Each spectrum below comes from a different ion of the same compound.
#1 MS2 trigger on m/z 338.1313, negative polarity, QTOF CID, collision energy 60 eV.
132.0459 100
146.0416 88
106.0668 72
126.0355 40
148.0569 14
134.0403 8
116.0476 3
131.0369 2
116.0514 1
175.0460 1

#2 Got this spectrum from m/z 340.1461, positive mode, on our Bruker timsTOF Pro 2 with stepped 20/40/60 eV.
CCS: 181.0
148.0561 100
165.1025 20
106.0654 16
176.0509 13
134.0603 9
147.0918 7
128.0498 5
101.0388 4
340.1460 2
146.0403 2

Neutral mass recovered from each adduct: 339.1386 from 338.1313 as [M-H]-, 339.1388 from 340.1461 as [M+H]+.
FORMULA	C19H18FN3O2
FRAGMENTS	from the [M+H]+ precursor, 176.0509 C10H7FNO+, 165.1025 C9H13N2O+, 148.0561 C9H7FN+, 134.0603 C8H8NO+, 106.0654 C7H8N+
SMILES	CNC(=O)Cc1ccccc1NC(=O)Cc1c[nH]c2cc(F)ccc12
